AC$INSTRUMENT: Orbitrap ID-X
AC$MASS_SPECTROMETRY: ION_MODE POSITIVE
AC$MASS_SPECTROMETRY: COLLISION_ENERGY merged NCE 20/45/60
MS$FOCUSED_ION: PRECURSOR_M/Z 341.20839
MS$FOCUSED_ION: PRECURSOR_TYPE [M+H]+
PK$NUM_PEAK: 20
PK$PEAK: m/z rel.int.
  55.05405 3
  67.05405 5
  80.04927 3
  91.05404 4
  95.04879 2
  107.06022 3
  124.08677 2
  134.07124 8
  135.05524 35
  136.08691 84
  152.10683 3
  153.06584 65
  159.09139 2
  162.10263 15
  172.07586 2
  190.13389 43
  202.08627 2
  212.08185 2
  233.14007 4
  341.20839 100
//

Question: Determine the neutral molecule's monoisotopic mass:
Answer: 340.2012
Question: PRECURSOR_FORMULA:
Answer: C18H25N6O+
Question: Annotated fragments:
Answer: 190.13389 C11H16N3+; 162.10263 C9H12N3+; 136.08691 C7H10N3+; 135.05524 C7H7N2O+; 134.07124 C7H8N3+
Question: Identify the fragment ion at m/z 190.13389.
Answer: C11H16N3+
Question: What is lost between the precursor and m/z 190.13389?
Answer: C7H9N3O
Question: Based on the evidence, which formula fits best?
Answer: C18H24N6O
Question: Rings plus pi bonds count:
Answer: 10
Question: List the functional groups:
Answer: amide; aniline nitrogen; piperidine; pyrazole; pyrimidine
Question: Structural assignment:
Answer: CCc1cc(N2CCC(NC(=O)c3cc4n(n3)CCC4)CC2)ncn1
